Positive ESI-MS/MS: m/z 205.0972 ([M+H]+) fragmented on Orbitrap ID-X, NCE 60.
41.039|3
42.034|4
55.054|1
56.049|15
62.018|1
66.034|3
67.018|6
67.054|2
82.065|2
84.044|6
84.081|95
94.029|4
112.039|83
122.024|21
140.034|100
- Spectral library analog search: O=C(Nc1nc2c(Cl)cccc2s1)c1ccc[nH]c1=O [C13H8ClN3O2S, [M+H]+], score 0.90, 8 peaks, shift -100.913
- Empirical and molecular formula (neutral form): C11H12N2O2
- Annotated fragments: 122.024 C6H4NO2+, 112.039 C5H6NO2+, 94.029 C5H4NO+, 84.081 C5H10N+, 84.044 C4H6NO+, 67.018 C4H3O+, 56.049 C3H6N+, 42.034 C2H4N+
- Putative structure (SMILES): C1CCC2COc3ncccc3C(=O)N12
